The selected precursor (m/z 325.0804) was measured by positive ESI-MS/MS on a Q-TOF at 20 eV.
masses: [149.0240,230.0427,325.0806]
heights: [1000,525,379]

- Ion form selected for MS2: [M+H]+
- Neutral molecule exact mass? 324.0722
- Empirical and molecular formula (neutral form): C15H11F3N2O3
- Note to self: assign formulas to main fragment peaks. 230.0427 C10H7F3NO2+; 149.0240 C8H5O3+
- Anyone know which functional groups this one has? amide; benzene ring; pyridine; trifluoromethyl
- Structure, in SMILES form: O=C(c1cccc2c1OCO2)N(CC(F)(F)F)c1ccccn1
